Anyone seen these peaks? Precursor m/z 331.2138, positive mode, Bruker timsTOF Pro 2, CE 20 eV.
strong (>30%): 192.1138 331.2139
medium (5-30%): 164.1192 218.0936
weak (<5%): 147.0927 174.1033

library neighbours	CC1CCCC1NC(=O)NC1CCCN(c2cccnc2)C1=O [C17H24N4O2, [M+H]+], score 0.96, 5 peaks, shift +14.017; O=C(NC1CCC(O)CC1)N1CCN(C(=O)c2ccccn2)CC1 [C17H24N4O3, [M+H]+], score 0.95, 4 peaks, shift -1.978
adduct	[M+H]+
formula	C18H26N4O2
precursor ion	C18H27N4O2+
smiles	CC1CCCC(NC(=O)NC2CCCN(c3cccnc3)C2=O)C1
